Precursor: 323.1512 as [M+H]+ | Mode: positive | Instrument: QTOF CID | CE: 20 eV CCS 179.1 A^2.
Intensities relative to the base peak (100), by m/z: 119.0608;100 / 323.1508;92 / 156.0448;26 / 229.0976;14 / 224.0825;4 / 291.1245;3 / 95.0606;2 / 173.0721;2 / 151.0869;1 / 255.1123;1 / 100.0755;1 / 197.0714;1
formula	C18H18N4O2
smiles	COC1CC(c2ncc[nH]2)N(C(=O)c2ccc3ncccc3c2)C1
name	6-[(4R)-2-(1H-imidazol-2-yl)-4-methoxypyrrolidine-1-carbonyl]quinoline
